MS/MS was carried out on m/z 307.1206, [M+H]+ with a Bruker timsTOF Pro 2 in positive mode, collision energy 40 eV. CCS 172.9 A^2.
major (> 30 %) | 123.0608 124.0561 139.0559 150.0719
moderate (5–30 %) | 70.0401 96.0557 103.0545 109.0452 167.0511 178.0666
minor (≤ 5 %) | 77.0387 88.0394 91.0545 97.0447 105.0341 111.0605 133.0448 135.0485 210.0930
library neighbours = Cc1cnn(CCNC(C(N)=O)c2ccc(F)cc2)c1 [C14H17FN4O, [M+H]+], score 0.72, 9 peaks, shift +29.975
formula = C14H15FN4O3
fragments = 139.0559 C8H8FO+, 124.0561 C7H7FN+, 123.0608 C8H8F+
groups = ester, amide, methoxy, benzene ring, aryl fluoride
name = methyl 2-(2-fluorophenyl)-2-[2-(1H-1,2,4-triazol-1-yl)propanamido]acetate
smiles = COC(=O)C(NC(=O)C(C)n1cncn1)c1ccccc1F
